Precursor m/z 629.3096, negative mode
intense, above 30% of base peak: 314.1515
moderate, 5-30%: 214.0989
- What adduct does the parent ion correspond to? [2M-H]-
- Neutral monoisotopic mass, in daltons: 315.1583
- Chemical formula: C17H21N3O3
- Precursor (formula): C34H41N6O6-
- Top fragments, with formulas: 314.1515 C17H20N3O3-, 214.0989 C12H12N3O-
- Deduced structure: CC(C)(C)n1cc(C(=O)NCCc2ccc(C(=O)O)cc2)cn1
- Instrument: Bruker timsTOF Pro 2
- Which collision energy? 40 eV
- CCS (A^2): 250.0
